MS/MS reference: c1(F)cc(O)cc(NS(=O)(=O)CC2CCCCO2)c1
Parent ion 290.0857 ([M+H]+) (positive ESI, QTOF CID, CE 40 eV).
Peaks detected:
dominant [above 30% of base peak]: 79.0551, 81.0708 [C6H9+], 127.0425
intermediate [5-30%]: 77.0387 [C6H5+], 98.0417 [C5H5FN+], 99.0481 [C5H6FN+], 126.0342, 127.9974, 128.0501 [C6H7FNO+], 142.0312 [C6H8NOS+]
minor [below 5%]: 97.0636 [C6H9O+], 99.0107, 114.0327, 120.9956 [C3H5O3S+], 140.0508, 163.0419 [C6H11O3S+], 166.0663, 173.9996
Collision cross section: 161.5
